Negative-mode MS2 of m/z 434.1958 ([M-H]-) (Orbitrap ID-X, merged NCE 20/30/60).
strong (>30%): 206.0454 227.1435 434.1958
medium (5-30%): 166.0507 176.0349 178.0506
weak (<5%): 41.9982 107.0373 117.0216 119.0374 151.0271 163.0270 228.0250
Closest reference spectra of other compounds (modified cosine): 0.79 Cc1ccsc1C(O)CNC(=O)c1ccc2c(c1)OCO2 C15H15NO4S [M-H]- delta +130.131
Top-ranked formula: C26H29NO5
Write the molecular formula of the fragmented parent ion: C26H28NO5-
Peak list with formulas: 227.1435 C16H19O-; 206.0454 C10H8NO4-; 178.0506 C9H8NO3-; 176.0349 C9H6NO3-; 166.0507 C8H8NO3-; 151.0271 C7H5NO3-; 107.0373 C6H5NO-
Structure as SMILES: COC(=O)c1ccc(O)c(NC(=O)COc2ccc(C34CC5CC(CC(C5)C3)C4)cc2)c1
